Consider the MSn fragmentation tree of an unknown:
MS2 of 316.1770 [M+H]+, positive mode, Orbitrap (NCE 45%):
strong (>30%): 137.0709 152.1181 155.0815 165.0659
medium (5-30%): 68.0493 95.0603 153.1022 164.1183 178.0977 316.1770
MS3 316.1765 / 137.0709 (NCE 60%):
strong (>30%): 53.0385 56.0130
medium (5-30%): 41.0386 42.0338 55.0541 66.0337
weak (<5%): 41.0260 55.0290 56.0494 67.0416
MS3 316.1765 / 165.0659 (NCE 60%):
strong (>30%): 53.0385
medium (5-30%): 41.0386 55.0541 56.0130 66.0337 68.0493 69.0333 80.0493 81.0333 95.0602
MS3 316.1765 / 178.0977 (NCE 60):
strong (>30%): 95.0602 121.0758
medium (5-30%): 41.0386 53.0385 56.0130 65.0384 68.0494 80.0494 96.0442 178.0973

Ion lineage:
C16H22N5O2+, minus C9H13N3O gives C7H9N2O+
C16H22N5O2+, minus C8H13N3 gives C8H9N2O2+
C16H22N5O2+, minus C7H10N2O gives C9H12N3O+
Deduce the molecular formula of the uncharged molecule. C16H21N5O2. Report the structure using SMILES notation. Cc1cnn(CC2CN(C(=O)Cn3cnc(C)c(C)c3=O)C2)c1.
